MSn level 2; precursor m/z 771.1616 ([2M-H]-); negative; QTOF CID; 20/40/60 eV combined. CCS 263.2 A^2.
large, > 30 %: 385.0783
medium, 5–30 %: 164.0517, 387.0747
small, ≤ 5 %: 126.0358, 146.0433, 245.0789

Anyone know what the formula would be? C20H16ClFN2O3. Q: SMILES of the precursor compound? CC(NC(=O)C1CC(=O)Nc2cc(F)ccc21)c1cc2cc(Cl)ccc2o1.
